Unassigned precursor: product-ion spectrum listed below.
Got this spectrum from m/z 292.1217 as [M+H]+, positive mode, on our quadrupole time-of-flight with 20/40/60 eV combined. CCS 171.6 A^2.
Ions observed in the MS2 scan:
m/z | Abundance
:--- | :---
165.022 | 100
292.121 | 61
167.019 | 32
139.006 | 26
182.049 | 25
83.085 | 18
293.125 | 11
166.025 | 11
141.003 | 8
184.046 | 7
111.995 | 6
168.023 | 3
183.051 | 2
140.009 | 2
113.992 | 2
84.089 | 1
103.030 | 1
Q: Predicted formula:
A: C15H18ClN3O
Q: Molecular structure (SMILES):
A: c1c(Cl)ccc2nc(CNC(=O)C3CCCCC3)cn12
